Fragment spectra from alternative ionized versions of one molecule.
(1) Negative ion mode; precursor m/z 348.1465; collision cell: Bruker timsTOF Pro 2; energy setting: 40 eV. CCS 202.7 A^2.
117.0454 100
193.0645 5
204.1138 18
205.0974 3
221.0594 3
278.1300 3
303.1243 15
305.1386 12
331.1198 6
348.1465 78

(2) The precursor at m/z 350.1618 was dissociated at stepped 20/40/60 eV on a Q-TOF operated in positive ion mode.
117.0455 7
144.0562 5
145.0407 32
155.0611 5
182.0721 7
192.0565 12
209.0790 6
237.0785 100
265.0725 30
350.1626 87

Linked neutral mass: 349.1538 from 348.1465 as [M-H]-; 349.1545 from 350.1618 as [M+H]+
1. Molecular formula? C19H19N5O2
2. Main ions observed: from the [M-H]- precursor, 331.1198 C19H15N4O2-, 204.1138 C11H14N3O-, 117.0454 C7H5N2-
3. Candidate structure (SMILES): O=C(Nc1ccc(C(=O)N2CCCCC2)nc1)c1cccc2cn[nH]c12
